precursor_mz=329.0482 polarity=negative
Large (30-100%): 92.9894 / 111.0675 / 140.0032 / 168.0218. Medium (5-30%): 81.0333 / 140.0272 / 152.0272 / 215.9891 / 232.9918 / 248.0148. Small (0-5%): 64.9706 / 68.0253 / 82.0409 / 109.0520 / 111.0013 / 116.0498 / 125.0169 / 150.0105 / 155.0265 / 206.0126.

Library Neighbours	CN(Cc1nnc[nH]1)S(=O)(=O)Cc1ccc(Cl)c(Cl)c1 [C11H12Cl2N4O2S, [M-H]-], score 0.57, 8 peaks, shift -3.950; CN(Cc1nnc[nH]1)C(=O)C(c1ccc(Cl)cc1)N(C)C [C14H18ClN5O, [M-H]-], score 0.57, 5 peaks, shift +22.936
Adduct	[M-H]-
Candidate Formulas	C12H15ClN4O3S (+0.4 ppm), C12H14F4O4S (+1.8 ppm), C10H11FN6O4S (+2.5 ppm), C10H17ClF5O2P (-6.1 ppm), C12H9F3N4O4 (-6.4 ppm); 99 CHNOPSFCl formulas within 10 ppm
Formula	C12H15ClN4O3S
Fragments	248.0148 C9H11ClNO3S-, 111.0675 C4H7N4-, 92.9894 CH3NO2S-
Smiles	c1cc(Cl)cc(CS(=O)(=O)N(C)Cc2nnc[nH]2)c1OC
Name	1-(5-chloro-2-methoxyphenyl)-N-methyl-N-[(4H-1,2,4-triazol-3-yl)methyl]methanesulfonamide
Instrument	Bruker timsTOF Pro 2
Collision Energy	40 eV
Ccs	168.0
